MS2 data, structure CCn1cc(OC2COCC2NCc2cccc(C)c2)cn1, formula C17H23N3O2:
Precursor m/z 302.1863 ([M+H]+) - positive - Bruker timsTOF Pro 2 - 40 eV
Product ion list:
125.0713 (33) [C6H9N2O+] 105.0702 (999) [C8H9+] 103.0545 (54) [C8H7+] 79.0545 (77) [C6H7+] 77.0387 (75) [C6H5+]
Collision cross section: 175.2
